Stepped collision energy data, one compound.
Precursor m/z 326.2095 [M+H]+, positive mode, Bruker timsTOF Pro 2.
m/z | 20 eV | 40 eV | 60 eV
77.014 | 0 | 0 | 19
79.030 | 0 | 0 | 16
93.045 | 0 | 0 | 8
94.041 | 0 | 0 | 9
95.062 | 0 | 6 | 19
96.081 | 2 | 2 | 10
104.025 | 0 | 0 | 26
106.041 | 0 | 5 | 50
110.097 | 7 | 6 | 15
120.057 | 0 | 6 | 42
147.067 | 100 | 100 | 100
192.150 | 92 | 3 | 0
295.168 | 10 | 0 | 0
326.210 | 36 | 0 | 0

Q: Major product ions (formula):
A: 192.150 C11H18N3+; 147.067 C7H7N4+; 120.057 C6H6N3+; 110.097 C7H12N+; 106.041 C5H4N3+; 104.025 C5H2N3+; 96.081 C6H10N+; 95.062 C5H7N2+
Q: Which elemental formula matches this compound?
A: C17H23N7
Q: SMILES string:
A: c1nc(N(C)CC2CCCN(C)C2c2ccnn2C)cnc1C#N
